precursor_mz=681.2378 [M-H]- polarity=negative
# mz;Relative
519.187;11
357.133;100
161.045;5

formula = C32H42O16
np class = Shikimates and Phenylpropanoids / Lignans / Furofuranoid lignans
groups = alcohol, methoxy, glycoside, benzene ring
smiles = COc1cc(C2OCC3C(c4ccc(OC5OC(CO)C(O)C(O)C5O)c(OC)c4)OCC23)ccc1OC1OC(CO)C(O)C(O)C1O
name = Pinoresinol diglucoside
reported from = Eucommia ulmoides, Sedum sarmentosum, Eleutherococcus senticosus
instrument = Orbitrap ID-X
collision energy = NCE 20%
